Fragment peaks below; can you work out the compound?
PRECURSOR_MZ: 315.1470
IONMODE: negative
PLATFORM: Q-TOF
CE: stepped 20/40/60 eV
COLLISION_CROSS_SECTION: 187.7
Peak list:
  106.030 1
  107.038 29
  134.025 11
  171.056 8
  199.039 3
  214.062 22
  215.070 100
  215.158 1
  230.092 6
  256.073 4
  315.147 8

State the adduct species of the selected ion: [M-H]-
What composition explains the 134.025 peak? C7H4NO2-
From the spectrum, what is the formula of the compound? C16H20N4O3
Q: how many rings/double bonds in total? 9
What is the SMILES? CC(C)NC(=O)COc1ccc(NC(=O)c2cnn(C)c2)cc1
